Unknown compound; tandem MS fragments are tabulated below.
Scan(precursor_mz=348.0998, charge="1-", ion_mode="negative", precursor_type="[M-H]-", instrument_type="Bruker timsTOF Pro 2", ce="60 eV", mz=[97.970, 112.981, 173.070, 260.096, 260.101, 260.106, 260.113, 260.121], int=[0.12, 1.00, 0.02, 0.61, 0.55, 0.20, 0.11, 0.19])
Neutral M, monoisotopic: 349.1072. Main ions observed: 112.981 C3HN2OS-, 97.970 C3NOS-. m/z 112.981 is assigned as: C3HN2OS-. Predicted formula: C14H18F3N3O2S. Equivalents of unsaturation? 6. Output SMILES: COc1cnc(NC(=O)N2C3CCC2CC(CC(F)(F)F)C3)s1. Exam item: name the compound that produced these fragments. N-(5-methoxy-1,3-thiazol-2-yl)-3-(2,2,2-trifluoroethyl)-8-azabicyclo[3.2.1]octane-8-carboxamide.
